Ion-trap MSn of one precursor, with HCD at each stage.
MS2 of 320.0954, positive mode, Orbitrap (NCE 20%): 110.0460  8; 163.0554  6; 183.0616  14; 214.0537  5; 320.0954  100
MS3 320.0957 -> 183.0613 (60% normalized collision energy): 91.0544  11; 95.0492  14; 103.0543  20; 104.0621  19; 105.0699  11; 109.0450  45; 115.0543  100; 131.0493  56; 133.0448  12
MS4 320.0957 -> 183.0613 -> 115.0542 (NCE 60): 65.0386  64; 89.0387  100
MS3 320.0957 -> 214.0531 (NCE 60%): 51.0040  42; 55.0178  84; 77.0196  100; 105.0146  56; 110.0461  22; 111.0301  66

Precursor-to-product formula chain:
C14H12F2N5O2+ -(C4H3N5O)-> C10H9F2O+ -(CH2F2O)-> C9H7+
C14H12F2N5O2+ -(C7H6O)-> C7H6F2N5O+
1. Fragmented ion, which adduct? [M+H]+
2. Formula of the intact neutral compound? C14H11F2N5O2
3. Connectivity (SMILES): FC(F)C1Oc2ccccc2CC1c1nc(-c2ncn[nH]2)no1
